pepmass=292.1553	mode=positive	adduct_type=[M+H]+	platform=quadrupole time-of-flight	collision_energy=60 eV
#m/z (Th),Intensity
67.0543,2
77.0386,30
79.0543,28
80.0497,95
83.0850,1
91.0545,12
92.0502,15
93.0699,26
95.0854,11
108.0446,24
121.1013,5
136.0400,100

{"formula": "C16H21NO4", "smiles": "O=C(CCC1CCCCC1)Nc1ccc(C(=O)O)c(O)c1"}
